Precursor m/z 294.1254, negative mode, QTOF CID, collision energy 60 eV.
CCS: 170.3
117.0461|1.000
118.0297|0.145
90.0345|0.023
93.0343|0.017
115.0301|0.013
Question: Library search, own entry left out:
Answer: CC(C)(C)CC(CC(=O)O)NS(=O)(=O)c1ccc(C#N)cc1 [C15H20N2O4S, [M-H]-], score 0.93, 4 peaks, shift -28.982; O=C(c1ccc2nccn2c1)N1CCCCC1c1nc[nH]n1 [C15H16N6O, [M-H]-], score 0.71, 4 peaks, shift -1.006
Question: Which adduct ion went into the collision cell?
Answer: [M-H]-
Question: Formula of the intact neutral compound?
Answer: C17H17N3O2
Question: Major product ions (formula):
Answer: 118.0297 C7H4NO-; 117.0461 C7H5N2-
Question: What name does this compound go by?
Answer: 2-(2-{[(4-cyanophenyl)amino]methyl}phenoxy)-N-methylacetamide
Question: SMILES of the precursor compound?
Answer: CNC(=O)COc1ccccc1CNc1ccc(C#N)cc1
